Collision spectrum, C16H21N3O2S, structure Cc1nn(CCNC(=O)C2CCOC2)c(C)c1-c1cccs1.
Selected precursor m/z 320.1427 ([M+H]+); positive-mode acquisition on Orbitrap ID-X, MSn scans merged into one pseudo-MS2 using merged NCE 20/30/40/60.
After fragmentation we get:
>30%	68.0494,69.0334,112.0756,142.0861
5-30%	41.0386,45.0335,98.0599,138.0371,179.0638,205.0794,320.1430
<5%	94.0651
